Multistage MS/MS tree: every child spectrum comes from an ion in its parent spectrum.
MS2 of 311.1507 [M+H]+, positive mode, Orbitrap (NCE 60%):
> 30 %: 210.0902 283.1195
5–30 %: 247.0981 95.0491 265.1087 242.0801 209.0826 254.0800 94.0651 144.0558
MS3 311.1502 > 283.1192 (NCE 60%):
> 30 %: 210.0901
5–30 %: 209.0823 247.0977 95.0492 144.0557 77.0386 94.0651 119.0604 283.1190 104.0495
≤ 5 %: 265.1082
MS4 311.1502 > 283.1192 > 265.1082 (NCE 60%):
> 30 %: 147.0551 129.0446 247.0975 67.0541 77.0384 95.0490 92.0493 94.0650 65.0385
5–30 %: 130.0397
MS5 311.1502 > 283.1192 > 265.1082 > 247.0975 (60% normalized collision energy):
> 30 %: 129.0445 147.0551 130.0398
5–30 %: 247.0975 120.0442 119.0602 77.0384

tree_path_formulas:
C17H19N4O2+ -(C2H4)-> C15H15N4O2+ -(H2O)-> C15H13N4O+ -(H2O)-> C15H11N4+
Q: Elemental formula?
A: C17H18N4O2
Q: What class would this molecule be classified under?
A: Azoles / Triazoles
Q: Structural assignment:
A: CCCc1c(C(=O)OCC)cnc2nc(-c3ccccc3)nn12
